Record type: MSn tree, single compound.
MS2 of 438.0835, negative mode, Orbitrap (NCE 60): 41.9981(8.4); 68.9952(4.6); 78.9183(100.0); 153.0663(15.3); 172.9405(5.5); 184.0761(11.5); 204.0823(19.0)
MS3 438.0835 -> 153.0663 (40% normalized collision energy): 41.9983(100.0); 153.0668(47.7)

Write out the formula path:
C19H22BrFN3O3- -(C12H13BrFNO)-> C7H9N2O2-
{"adduct": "[M-H]-", "formula": "C19H23BrFN3O3", "smiles": "CC1CCNC(=O)C1NC(=O)C1CCCCN1C(=O)c1ccc(Br)c(F)c1"}
